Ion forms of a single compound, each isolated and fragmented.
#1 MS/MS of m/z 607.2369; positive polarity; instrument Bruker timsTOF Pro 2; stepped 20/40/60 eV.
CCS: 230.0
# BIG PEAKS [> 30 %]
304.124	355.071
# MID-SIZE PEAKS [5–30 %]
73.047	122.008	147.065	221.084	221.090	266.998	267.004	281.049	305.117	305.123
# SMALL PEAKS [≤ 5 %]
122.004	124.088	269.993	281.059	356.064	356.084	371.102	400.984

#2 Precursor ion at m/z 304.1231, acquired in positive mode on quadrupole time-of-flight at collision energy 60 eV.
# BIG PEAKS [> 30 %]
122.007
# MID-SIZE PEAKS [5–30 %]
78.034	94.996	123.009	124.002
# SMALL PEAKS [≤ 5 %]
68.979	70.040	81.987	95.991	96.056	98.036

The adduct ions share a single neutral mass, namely 303.1148 from 607.2369 as [2M+H]+, 303.1158 from 304.1231 as [M+H]+.
{"formula": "C14H17N5OS", "fragments": "from the [2M+H]+ precursor, 304.124 C14H18N5OS+; 221.084 C10H13N4S+; 147.065 C7H7N4+", "smiles": "CCn1cnnc1C1CN(Cc2cc(C#N)cs2)CCO1"}
